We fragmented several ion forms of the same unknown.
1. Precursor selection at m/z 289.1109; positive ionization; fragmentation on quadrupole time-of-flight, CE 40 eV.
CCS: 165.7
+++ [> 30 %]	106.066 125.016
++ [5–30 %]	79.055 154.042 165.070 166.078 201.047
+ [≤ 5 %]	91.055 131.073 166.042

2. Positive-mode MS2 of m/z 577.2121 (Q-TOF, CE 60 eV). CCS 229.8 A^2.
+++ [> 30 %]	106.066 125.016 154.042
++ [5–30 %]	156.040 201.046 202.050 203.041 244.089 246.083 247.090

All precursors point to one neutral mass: 288.1036 from 289.1109 as [M+H]+; 288.1024 from 577.2121 as [2M+H]+.
Which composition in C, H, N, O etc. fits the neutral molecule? C16H17ClN2O. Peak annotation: from the [2M+H]+ precursor, 244.089 C15H15ClN+; 154.042 C8H9ClN+; 125.016 C7H6Cl+; 106.066 C7H8N+. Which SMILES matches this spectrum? CN(Cc1ccccc1Cl)C(=O)C(N)c1ccccc1. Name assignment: 2-amino-N-[(2-chlorophenyl)methyl]-N-methyl-2-phenylacetamide.
